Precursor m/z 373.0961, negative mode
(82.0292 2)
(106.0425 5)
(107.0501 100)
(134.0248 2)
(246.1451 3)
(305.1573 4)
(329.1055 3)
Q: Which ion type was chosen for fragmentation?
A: [M-H]-
Q: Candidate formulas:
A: C19H19ClN2O4 (+0.1 ppm), C14H20Cl2N6O2 (+2.4 ppm), C12H16ClF5N6 (-3.0 ppm); 67 CHNOPSFCl formulas within 5 ppm
Q: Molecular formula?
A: C19H19ClN2O4
Q: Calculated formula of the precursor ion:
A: C19H18ClN2O4-
Q: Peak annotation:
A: 107.0501 C7H7O-
Q: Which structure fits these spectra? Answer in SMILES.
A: Cc1ccccc1OCC(=O)NCC1CN(c2cccc(Cl)c2)C(=O)O1
Q: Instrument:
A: Orbitrap ID-X, MSn scans merged into one pseudo-MS2
Q: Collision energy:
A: stepped or merged NCE 20/30/40/60
